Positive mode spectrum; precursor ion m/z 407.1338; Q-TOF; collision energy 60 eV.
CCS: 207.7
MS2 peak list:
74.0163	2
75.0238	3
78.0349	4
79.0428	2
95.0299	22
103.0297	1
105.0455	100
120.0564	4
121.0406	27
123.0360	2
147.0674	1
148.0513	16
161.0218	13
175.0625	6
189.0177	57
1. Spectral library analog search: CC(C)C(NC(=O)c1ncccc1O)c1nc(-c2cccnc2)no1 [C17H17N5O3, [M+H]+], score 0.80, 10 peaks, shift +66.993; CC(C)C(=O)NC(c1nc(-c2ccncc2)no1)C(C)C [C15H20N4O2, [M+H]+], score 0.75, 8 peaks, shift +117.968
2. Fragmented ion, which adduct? [M+H]+
3. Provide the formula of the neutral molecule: C19H17F3N4O3
4. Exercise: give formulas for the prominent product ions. 189.0177 C8H4F3O2+, 161.0218 C7H4F3O+
5. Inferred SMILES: CC(C)C(NC(=O)c1ccc(OC(F)(F)F)cc1)c1nc(-c2ccncc2)no1
